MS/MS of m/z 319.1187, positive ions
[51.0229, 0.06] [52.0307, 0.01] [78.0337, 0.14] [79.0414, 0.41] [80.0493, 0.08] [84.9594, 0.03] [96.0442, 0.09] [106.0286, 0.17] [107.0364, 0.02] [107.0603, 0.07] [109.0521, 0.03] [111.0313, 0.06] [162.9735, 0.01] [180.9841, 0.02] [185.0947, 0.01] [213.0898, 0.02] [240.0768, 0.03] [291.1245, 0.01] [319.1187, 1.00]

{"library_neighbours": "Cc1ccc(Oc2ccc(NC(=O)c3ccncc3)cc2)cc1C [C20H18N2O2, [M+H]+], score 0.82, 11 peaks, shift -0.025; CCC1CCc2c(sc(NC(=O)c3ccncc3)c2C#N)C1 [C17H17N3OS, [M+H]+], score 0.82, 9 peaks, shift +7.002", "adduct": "[M+H]+", "neutral_mass": "318.1117", "candidate_formulas": "C11H24Cl2N2O4 (+0.3 ppm), C18H14N4O2 (-0.8 ppm), C15H18ClF3N2 (+1.1 ppm), C11H20F2O8 (-3.8 ppm), C12H25Cl2FN2S (+4.6 ppm); 33 CHNOPSFCl formulas within 5 ppm", "formula": "C18H14N4O2", "smiles": "O=C(Nc1ccccc1NC(=O)c1ccncc1)c1ccncc1", "instrument": "Orbitrap ID-X, MSn scans merged into one pseudo-MS2", "collision_energy": "NCE 20/40/60 merged"}
